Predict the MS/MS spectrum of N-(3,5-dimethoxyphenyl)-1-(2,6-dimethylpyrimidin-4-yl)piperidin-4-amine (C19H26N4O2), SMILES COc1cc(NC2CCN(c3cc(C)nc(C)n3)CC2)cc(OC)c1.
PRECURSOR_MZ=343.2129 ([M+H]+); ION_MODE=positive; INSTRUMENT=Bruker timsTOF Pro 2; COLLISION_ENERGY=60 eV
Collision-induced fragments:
- 190.136 (16)
- 150.100 (28)
- 149.096 (25)
- 136.087 (100)
- 124.090 (17)
- 113.022 (17)
- 108.068 (71)
Collision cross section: 196.5
